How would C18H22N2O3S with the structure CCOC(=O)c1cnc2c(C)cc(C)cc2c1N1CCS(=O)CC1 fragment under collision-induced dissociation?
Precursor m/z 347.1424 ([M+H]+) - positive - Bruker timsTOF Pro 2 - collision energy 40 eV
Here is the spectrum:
170.096   83 C12H12N+
172.110   41 C12H14N+
197.108   28 C13H13N2+
198.092   178 C13H12NO+
199.089   73
199.124   72 C13H15N2+
200.077   28
216.102   1000 C13H14NO2+
225.103   291 C14H13N2O+
226.098   67
232.043   106
243.113   100 C14H15N2O2+
244.132   152
271.145   68 C16H19N2O2+
